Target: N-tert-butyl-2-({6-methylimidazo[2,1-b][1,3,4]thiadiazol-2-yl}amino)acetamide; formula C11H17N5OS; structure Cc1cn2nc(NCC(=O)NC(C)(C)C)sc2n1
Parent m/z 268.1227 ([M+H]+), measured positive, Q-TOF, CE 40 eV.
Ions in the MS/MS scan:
[169.0353] 5.2; [167.0392] 100.0 <C6H7N4S+>; [156.0235] 2.1; [113.0173] 36.2; [100.0508] 2.2; [86.0063] 12.4.
